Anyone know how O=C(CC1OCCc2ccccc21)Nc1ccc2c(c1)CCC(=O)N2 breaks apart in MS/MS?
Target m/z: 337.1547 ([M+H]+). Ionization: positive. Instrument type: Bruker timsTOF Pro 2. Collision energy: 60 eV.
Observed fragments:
No.                MZ                 RelativeIntensity
========================================================
1                  136.051            34
2                  133.066            100
3                  115.055            25
4                  105.071            92
5                  103.055            33
6                  91.055             28
7                  79.054             30
8                  77.039             32
